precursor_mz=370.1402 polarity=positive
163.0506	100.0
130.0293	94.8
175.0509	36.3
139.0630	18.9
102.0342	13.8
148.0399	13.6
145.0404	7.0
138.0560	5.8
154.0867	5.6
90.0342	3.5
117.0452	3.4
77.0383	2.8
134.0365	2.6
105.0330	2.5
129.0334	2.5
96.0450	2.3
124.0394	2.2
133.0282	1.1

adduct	[M+H]+
formula	C19H19N3O5
groups	amide, methoxy, benzene ring
smiles	O=c1c2ccccc2c(=O)[nH]n1CCC(=O)Nc1cc(OC)ccc1OC
instrument	Bruker timsTOF Pro 2
collision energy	60 eV
ccs	190.7
